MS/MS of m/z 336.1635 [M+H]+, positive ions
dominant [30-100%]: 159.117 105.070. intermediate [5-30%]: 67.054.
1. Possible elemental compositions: C18H25NO3S (+2.1 ppm), C19H18FN5 (+4.8 ppm), C11H22FN7O2S (+6.7 ppm), C12H25ClF3N3O2 (-7.5 ppm), C15H27Cl2N3O (+9.3 ppm); 37 CHNOPSFCl formulas within 10 ppm
2. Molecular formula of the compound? C18H25NO3S
3. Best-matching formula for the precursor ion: C18H26NO3S+
4. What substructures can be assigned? amide; sulfone; benzene ring
5. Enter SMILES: Cc1cccc(C2(C(=O)NCC3CCS(=O)(=O)C3)CCCC2)c1
6. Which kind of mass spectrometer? Bruker timsTOF Pro 2
7. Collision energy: 40 eV
8. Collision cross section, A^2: 180.7
